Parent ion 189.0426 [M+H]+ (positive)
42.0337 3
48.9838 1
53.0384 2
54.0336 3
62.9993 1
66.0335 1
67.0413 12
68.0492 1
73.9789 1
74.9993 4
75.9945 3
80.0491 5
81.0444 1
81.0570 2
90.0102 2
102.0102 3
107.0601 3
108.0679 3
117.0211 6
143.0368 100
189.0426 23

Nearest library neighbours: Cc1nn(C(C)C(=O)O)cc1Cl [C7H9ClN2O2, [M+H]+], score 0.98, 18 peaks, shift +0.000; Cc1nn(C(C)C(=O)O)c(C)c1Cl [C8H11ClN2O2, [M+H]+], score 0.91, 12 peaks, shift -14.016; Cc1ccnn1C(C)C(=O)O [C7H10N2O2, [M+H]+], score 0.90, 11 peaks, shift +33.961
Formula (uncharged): C7H9ClN2O2
IHD? 4
Groups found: carboxylic acid; pyrazole; aryl chloride
Any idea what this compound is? 2-(4-chloro-5-methyl-1H-pyrazol-1-yl)propanoic acid
Best-matching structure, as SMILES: Cc1c(Cl)cnn1C(C)C(=O)O
Which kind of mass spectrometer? Orbitrap ID-X
CE: stepped or merged NCE 20/30/60
